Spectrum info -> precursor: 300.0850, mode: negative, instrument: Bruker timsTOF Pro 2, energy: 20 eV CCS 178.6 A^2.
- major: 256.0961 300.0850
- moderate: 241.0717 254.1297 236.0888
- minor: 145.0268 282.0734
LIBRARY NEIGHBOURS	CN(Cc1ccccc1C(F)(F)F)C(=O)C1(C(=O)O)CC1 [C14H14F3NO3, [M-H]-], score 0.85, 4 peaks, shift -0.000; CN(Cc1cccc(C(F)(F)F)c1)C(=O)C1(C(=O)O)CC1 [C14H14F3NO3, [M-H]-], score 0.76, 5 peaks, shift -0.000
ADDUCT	[M-H]-
CANDIDATE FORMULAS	C14H14F3NO3 (-1.0 ppm), C8H15F3N5O2P (+2.4 ppm), C9H18ClF2N5S (-5.6 ppm); 42 CHNOPSFCl formulas within 10 ppm
FORMULA	C14H14F3NO3
NEUTRAL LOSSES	CO2 (carbon dioxide) to 256.0961
RDBE	7
GROUPS	carboxylic acid; amide; benzene ring; trifluoromethyl
SMILES	CC(NC(=O)C1CC1C(=O)O)c1ccc(C(F)(F)F)cc1
